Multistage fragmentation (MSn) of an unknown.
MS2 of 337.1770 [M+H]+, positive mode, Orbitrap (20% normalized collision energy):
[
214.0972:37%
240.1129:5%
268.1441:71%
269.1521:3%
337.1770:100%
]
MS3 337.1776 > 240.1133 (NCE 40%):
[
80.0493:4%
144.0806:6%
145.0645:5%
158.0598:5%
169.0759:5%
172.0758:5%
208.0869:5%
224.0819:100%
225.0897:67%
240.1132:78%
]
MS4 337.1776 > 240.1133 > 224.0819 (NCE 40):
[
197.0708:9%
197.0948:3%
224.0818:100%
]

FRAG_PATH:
C18H21N6O+ -(C4H7N3)-> C14H14N3O+ -(CH4)-> C13H10N3O+
Q: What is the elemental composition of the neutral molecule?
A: C18H20N6O
Q: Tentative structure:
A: COc1ccccc1-c1ccc(N2CCC(n3ccnn3)CC2)nn1
Q: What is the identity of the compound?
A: 3-(2-methoxyphenyl)-6-[4-(1H-1,2,3-triazol-1-yl)piperidin-1-yl]pyridazine
